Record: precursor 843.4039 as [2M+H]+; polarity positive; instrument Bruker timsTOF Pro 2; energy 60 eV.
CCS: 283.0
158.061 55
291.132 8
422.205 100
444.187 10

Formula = C22H26F3N3O2
Fragments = 422.205 C22H27F3N3O2+, 291.132 C13H18F3N2O2+
Groups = amide; benzene ring; indole; piperidine; trifluoromethyl
Smiles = Cn1ccc2cc(C(=O)N3CCC(C4CCCN(C(=O)C(F)(F)F)C4)CC3)ccc21
